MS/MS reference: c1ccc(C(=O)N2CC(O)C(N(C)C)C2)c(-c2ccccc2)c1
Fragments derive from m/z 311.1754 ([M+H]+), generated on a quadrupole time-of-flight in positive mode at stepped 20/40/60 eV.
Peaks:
Minor (<5%): 127.055 | Moderate (5-30%): 311.176 / 151.055 | Major (>30%): 181.066 / 153.070 / 152.063
